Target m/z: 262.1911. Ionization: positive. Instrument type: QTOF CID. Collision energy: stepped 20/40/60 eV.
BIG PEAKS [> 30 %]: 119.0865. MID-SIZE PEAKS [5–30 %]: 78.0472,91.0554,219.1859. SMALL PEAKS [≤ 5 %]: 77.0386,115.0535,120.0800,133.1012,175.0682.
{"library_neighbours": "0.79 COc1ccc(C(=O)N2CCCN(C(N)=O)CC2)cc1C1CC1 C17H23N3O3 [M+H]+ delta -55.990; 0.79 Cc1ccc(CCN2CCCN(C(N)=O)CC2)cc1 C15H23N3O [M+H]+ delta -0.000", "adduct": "[M+H]+", "formula": "C15H23N3O", "precursor_ion": "C15H24N3O+", "fragments": "219.1859 C14H23N2+, 133.1012 C10H13+, 120.0800 C8H10N+, 119.0865 C9H11+, 115.0535 C9H7+, 91.0554 C7H7+, 78.0472 C6H6+, 77.0386 C6H5+", "smiles": "Cc1ccc(CN2CCCN(C(N)=O)CC2)c(C)c1", "name": "4-[(2,4-dimethylphenyl)methyl]-1,4-diazepane-1-carboxamide"}
